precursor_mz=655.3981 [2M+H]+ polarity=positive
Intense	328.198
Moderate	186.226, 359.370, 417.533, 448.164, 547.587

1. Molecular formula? C19H25N3O2
2. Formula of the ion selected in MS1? C38H51N6O4+
3. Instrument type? Bruker timsTOF Pro 2
4. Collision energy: 20 eV
5. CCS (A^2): 267.2
